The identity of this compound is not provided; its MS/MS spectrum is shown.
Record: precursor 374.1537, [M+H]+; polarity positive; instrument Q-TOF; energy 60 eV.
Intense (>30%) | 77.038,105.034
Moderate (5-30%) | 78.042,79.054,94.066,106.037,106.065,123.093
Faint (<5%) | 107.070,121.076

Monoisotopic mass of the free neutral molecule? 373.1460
Ion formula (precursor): C19H24N3O3S+
Major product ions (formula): 106.065 C7H8N+; 105.034 C7H5O+; 77.038 C6H5+
Composition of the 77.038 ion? C6H5+
The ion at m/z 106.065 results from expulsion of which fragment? C12H16N2O3S
Which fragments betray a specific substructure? 105.034 = benzoyl, 77.038 = phenyl
Suggest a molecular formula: C19H23N3O3S
Ring/double-bond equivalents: 10
Contained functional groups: amide, sulfonamide, benzene ring, pyridine, piperidine
Enter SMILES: Cc1ccc(CNS(=O)(=O)C2CCCN(C(=O)c3ccccc3)C2)cn1
